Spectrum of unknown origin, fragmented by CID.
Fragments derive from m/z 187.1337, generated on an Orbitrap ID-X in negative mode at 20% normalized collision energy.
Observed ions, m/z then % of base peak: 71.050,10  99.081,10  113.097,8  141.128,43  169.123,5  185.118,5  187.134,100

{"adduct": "[M-H]-", "precursor_ion": "C10H19O3-", "fragments": "141.128 C9H17O-, 99.081 C6H11O-, 71.050 C4H7O-", "neutral_losses": "CH2O2 (formic acid (or H2O + CO)) to 141.128", "formula": "C10H20O3", "class": "Lipids and lipid-like molecules > Fatty Acyls > Fatty acids and conjugates", "groups": "carboxylic acid, alcohol", "name": "5-hydroxydecanoic acid", "smiles": "CCCCCC(O)CCCC(=O)O"}
